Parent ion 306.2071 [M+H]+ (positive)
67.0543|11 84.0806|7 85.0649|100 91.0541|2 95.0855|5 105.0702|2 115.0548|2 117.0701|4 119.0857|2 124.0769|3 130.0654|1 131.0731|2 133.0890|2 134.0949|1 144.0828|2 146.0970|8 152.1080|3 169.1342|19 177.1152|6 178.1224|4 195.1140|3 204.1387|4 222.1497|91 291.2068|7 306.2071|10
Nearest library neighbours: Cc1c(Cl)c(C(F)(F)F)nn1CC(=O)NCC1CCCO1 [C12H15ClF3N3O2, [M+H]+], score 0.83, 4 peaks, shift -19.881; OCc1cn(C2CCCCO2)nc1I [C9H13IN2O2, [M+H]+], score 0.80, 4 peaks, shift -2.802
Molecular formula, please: C18H27NO3
Exercise: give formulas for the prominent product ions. 222.1497 C13H20NO2+; 177.1152 C11H15NO+; 146.0970 C10H12N+; 117.0701 C9H9+; 95.0855 C7H11+; 85.0649 C5H9O+; 84.0806 C5H10N+; 67.0543 C5H7+
Please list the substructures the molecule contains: tertiary amine; benzene ring; morpholine
Canonical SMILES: Cc1ccccc1C1CN(CCOC2CCCCO2)CCO1
What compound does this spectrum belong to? 2-(2-methylphenyl)-4-[2-(oxan-2-yloxy)ethyl]morpholine
Instrument: Bruker timsTOF Pro 2
Energy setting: stepped 20/40/60 eV
Collision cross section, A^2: 172.0
